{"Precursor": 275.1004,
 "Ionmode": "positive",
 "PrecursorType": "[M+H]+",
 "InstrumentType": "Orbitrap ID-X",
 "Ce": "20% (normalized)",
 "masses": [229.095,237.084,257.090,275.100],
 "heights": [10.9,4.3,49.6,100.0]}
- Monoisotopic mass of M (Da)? 274.0929
- Elemental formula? C12H13F3N2O2
- Can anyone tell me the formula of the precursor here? C12H14F3N2O2+
- Annotated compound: 1-[3-(trifluoromethyl)pyridin-2-yl]piperidine-3-carboxylic acid
- Annotation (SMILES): O=C(O)C1CCCN(c2ncccc2C(F)(F)F)C1
